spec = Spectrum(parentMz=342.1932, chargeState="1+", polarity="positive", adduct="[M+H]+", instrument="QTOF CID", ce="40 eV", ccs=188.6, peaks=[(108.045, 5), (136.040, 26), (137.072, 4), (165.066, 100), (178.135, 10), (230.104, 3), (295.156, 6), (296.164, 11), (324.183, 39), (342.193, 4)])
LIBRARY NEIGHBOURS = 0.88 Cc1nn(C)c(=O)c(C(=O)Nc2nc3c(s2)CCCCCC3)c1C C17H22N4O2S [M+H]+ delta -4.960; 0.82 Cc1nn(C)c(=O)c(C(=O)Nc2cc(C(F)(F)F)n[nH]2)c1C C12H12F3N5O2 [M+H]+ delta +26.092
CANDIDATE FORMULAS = C10H25ClFN9O (+1.4 ppm), C18H23N5O2 (+2.2 ppm), C13H29FN3O4P (-6.0 ppm); 32 CHNOPSFCl formulas within 10 ppm
FORMULA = C18H23N5O2
PRECURSOR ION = C18H24N5O2+
GROUPS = amide; pyrazole
SMILES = Cc1nn(C)c(=O)c(C(=O)Nc2cc(C3CC4CCC3C4)[nH]n2)c1C
NAME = N-(5-{bicyclo[2.2.1]heptan-2-yl}-1H-pyrazol-3-yl)-2,5,6-trimethyl-3-oxo-2,3-dihydropyridazine-4-carboxamide
